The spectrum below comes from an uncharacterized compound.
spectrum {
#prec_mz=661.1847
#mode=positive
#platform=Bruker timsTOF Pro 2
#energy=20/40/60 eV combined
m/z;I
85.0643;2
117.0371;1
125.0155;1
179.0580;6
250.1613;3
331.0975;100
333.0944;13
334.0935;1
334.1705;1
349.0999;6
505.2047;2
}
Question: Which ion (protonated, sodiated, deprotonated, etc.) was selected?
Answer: [2M+H]+
Question: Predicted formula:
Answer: C16H15ClN4O2
Question: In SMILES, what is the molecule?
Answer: CCC(NC(=O)c1ccc2n[nH]c(=O)n2c1)c1cccc(Cl)c1
